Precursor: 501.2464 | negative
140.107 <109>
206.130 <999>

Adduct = [2M-H]-
Formula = C12H17N3O3
Fragments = 206.130 C11H16N3O-; 140.107 C8H14NO-
Groups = carboxylic acid, amide, pyrazole
Smiles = O=C(Cn1cc(C(=O)O)cn1)NC1CCCCC1
Instrument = Bruker timsTOF Pro 2
Collision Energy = 60 eV
Ccs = 222.9
